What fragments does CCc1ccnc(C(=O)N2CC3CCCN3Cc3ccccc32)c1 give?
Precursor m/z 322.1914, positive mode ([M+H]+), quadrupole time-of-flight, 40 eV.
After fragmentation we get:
106.0656 = 100% C7H8N+
120.0813 = 11% C8H10N+
134.0605 = 11% C8H8NO+
144.0812 = 20% C10H10N+
172.1120 = 20% C12H14N+
187.1233 = 13% C12H15N2+
188.1308 = 18% C12H16N2+
211.1234 = 12% C14H15N2+
215.1183 = 16% C13H15N2O+
239.1183 = 92% C15H15N2O+
253.1340 = 15% C16H17N2O+
304.1812 = 12% C20H22N3+
Ion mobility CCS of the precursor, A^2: 175.0
